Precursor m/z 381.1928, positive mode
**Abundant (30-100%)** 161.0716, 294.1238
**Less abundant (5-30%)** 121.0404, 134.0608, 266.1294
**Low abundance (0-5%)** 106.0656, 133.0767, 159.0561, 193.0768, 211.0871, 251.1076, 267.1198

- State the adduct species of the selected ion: [M+H]+
- Formula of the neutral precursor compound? C21H24N4O3
- Fragment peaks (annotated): 294.1238 C17H16N3O2+, 266.1294 C16H16N3O+, 161.0716 C9H9N2O+, 134.0608 C8H8NO+, 121.0404 C6H5N2O+
- What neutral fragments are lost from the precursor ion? C4H9NO (morpholine) to 294.1238
- What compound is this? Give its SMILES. Cc1ccc(C(=O)N2CCOCC2)cc1NC(=O)c1ccc(NC2CC2)nc1
- MS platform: Bruker timsTOF Pro 2
- Which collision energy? 40 eV
- Collision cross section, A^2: 193.4
